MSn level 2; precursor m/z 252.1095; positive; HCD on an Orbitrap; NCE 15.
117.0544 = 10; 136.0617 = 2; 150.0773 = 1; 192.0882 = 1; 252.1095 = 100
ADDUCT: [M+H]+
NEUTRAL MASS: 251.1018
FORMULA: C10H13N5O3
RDBE: 7
CLASS: Organoheterocyclic compounds > Imidazopyrimidines > Purines and purine derivatives
SMILES: COC(=O)C(O)CCn1cnc2c(N)ncnc21
